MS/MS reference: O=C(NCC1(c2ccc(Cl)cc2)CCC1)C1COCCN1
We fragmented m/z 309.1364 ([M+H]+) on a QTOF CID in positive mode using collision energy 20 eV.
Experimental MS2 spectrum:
{86.0609, 1000}[C4H8NO+] {125.0159, 42}[C7H6Cl+] {179.0629, 257}[C11H12Cl+] {196.0893, 657}[C11H15ClN+] {309.1371, 759}[C16H22ClN2O2+]
CCS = 167.5
